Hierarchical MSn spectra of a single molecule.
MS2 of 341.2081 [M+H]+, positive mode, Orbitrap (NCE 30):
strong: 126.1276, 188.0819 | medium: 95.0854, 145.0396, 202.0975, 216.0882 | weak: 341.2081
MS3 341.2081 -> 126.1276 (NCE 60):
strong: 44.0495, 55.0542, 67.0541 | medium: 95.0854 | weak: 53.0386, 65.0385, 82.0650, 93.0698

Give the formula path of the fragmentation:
C18H25N6O+ -(C10H9N5O)-> C8H16N+
Question: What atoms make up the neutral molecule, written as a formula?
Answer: C18H24N6O
Question: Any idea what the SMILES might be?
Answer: CN1CCN(C(=O)c2cncc(-n3ccnn3)c2)C2(CCCCC2)C1
Question: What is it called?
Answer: 4-methyl-1-[5-(1H-1,2,3-triazol-1-yl)pyridine-3-carbonyl]-1,4-diazaspiro[5.5]undecane
